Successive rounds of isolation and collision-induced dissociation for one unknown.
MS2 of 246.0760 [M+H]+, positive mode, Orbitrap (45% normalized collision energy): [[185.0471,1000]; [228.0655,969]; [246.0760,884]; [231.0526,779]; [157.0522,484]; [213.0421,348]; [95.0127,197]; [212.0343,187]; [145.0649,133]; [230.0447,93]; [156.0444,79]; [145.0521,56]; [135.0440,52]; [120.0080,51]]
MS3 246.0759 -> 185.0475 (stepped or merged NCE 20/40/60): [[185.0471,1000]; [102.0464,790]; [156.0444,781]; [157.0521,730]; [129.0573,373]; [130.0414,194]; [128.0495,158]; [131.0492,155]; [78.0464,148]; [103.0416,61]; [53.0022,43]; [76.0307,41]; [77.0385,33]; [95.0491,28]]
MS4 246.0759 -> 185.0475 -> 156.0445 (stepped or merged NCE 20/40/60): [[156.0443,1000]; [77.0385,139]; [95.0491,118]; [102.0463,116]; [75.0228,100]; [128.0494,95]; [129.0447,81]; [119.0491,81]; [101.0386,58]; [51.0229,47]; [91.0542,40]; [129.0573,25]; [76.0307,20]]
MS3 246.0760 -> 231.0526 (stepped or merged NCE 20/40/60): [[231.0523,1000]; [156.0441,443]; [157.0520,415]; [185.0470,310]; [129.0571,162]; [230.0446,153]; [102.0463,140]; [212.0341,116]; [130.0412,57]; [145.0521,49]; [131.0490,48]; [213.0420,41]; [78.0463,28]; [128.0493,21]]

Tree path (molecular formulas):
C13H12NO4+ -(C2H5O2)-> C11H7NO2+ -(CHO)-> C10H6NO+
C13H12NO4+ -(CH3)-> C12H9NO4+
formula: C13H11NO4
name: 6-(2-methoxyphenyl)-2-oxo-1,2-dihydropyridine-3-carboxylic acid
smiles: c1cc(C(=O)O)c(=O)[nH]c1-c1ccccc1OC
